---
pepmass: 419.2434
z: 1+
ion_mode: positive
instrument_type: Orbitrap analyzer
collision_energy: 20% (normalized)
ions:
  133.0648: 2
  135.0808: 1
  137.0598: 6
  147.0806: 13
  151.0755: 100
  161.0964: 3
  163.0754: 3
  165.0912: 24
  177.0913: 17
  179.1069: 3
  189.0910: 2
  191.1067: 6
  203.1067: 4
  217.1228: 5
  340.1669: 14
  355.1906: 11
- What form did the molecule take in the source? [M+H]+
- State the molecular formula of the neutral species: C24H34O6
- Determine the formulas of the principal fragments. 355.1906 C22H27O4+; 340.1669 C21H24O4+; 191.1067 C12H15O2+; 177.0913 C11H13O2+; 165.0912 C10H13O2+; 151.0755 C9H11O2+; 147.0806 C10H11O+; 137.0598 C8H9O2+
- How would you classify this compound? Lignans, neolignans and related compounds / Dibenzylbutane lignans
- Write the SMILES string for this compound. COCC(Cc1ccc(OC)c(OC)c1)C(COC)Cc1ccc(OC)c(OC)c1
- Proper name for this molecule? Phyllanthin
- Producer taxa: Phyllanthus niruri, Phyllanthus amarus and 2 more
